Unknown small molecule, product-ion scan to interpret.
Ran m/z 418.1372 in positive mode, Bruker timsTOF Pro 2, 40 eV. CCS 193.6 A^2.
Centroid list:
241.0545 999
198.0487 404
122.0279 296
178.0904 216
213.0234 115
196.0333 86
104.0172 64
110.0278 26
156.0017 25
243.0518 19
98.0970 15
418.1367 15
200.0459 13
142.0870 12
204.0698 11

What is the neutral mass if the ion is [M+H]+? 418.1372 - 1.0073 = 417.1299 Da.
formula_candidates=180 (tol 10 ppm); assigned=C18H25ClFN3O3S; error=+2.4 ppm; rdbe=7
Main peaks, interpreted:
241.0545 C11H11ClFN2O+, loss of C7H15NO2S
213.0234 C9H7ClFN2O+, loss of C9H19NO2S
198.0487 C10H10ClFN+, loss of C8H16N2O3S
178.0904 C7H16NO2S+, loss of C11H10ClFN2O
122.0279 C3H8NO2S+, loss of C15H18ClFN2O
104.0172 C3H6NOS+, loss of C15H20ClFN2O2
Putative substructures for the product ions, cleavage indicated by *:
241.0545 *C(=O)NC1CCN(c2ccc(Cl)c(F)c2)C1
198.0487 *C1CCN(c2ccc(Cl)c(F)c2)C1
178.0904 *N1CCC(C)(C)S(=O)(=O)CC1
The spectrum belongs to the C18H25ClFN3O3S compound CC1(C)CCN(C(=O)NC2CCN(c3ccc(Cl)c(F)c3)C2)CCS1(=O)=O.
